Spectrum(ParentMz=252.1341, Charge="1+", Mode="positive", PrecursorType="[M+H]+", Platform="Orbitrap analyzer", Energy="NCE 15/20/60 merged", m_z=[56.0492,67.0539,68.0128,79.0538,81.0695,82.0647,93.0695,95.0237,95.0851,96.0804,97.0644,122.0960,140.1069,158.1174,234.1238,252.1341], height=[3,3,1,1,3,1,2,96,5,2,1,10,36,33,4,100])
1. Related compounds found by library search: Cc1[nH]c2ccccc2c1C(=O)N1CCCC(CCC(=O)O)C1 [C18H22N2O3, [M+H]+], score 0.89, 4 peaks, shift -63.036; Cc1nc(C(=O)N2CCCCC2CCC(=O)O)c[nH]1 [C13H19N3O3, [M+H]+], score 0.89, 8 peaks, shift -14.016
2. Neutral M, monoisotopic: 251.1270
3. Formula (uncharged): C12H17N3O3
4. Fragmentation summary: 158.1174 C8H16NO2+, 140.1069 C8H14NO+, 122.0960 C8H12N+, 95.0851 C7H11+, 95.0237 C4H3N2O+
5. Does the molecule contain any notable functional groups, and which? carboxylic acid; amide; piperidine; pyrazole
6. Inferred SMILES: O=C(O)CCC1CCN(C(=O)c2cn[nH]c2)CC1
